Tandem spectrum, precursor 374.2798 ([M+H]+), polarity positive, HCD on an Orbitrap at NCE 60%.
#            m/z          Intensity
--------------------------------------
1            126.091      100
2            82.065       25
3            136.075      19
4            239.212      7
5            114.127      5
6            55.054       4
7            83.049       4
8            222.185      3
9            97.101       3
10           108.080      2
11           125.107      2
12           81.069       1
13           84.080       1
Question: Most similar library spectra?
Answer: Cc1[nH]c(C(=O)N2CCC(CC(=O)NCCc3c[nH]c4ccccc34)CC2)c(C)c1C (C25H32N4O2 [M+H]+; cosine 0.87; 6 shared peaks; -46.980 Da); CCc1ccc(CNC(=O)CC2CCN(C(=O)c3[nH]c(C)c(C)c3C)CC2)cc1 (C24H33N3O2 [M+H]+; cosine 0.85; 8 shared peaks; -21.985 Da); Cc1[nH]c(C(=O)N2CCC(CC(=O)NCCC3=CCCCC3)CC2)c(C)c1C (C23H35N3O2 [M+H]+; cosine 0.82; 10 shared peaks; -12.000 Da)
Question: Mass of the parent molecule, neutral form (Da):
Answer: 373.2729
Question: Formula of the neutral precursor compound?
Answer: C22H35N3O2
Question: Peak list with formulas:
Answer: 136.075 C8H10NO+; 126.091 C7H12NO+; 82.065 C5H8N+
Question: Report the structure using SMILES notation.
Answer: C1CC(CC(=O)NC2CCCCCC2)CCN1C(=O)c1[nH]c(C)c(C)c1C
